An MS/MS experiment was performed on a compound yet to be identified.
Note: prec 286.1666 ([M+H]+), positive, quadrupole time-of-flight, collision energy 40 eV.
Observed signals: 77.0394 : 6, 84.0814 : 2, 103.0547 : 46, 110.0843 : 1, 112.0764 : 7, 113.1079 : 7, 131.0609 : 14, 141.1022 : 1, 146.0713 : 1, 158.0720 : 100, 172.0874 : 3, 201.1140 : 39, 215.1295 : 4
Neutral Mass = 285.1590
Precursor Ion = C15H20N5O+
Fragments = 215.1295 C12H15N4+, 201.1140 C11H13N4+, 158.0720 C9H8N3+, 113.1079 C6H13N2+, 112.0764 C6H10NO+, 77.0394 C6H5+
Diagnostic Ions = 77.0394 = phenyl
Formula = C15H19N5O
Rdbe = 9
Groups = lactam, tertiary amine, benzene ring, piperazine
Smiles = c1ccccc1-n1cnc(CN2CCNC(=O)C2(C)C)n1
